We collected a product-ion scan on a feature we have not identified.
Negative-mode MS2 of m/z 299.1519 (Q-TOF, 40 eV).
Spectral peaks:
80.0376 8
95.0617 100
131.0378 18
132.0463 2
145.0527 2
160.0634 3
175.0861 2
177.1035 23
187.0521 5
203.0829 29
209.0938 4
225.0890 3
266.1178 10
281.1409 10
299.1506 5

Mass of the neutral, [M-H]- basis: 299.1519 + 1.0073 = 300.1592 Da
10 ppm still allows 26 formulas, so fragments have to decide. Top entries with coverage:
C9H20N10S -0.5 ppm, 88%
C16H20N4O2 +1.8 ppm, 100%
C11H20F4N4O +6.2 ppm, 89%
C9H17FN10O +7.0 ppm, 98%
Coverage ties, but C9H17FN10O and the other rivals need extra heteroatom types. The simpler C16H20N4O2 is right (+1.8 ppm; RDBE 9).
Here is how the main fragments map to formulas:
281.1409 C16H17N4O-, loss of water (H2O)
266.1178 C15H14N4O-, loss of CH5O
203.0829 C11H11N2O2-, loss of C5H8N2
187.0521 C10H7N2O2-, loss of C6H12N2
177.1035 C10H13N2O-, loss of C6H6N2O
160.0634 C9H8N2O-, loss of C7H11N2O
95.0617 C5H7N2-, loss of C11H12N2O2
80.0376 C4H4N2-, loss of C12H15N2O2
All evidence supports C16H20N4O2 with the connectivity N(C(=O)c1cnn(C)c1C)c1cc(C(=O)N(C)C)ccc1C.
